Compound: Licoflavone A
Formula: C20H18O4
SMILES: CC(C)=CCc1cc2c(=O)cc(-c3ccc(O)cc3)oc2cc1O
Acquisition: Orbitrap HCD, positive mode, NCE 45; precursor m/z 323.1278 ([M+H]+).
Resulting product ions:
121.0284 9
149.0233 8
167.0339 49
211.0757 5 C14H11O2+
239.0704 10 C15H11O3+
267.0653 100 C16H11O4+
268.0732 15 C16H12O4+
323.1279 6 C20H19O4+
